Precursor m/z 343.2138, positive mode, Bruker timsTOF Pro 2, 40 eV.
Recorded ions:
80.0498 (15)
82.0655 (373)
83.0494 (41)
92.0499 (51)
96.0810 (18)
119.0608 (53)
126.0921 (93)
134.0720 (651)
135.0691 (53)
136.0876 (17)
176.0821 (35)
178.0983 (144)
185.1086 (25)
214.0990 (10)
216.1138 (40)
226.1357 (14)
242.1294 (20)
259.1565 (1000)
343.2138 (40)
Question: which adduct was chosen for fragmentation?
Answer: [M+H]+
Question: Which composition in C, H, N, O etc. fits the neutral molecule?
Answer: C19H26N4O2
Question: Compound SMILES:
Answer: CCCCC(=O)N1CCC(Cc2nc(-c3cccc(C)n3)no2)CC1
